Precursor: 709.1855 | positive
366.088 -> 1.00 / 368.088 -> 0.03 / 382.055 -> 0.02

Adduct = [2M+Na]+
Neutral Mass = 343.0991
Formula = C17H17N3O3S
Precursor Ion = C34H34N6NaO6S2+
Instrument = Bruker timsTOF Pro 2
Collision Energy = 20 eV
Ccs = 250.9
